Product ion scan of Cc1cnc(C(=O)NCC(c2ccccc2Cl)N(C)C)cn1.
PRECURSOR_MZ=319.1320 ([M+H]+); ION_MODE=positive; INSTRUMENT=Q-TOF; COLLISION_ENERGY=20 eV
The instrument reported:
MZ	abundance (%)
274.0749	100
121.0401	10
319.1325	9
256.0640	5
93.0452	4
Collision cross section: 173.8
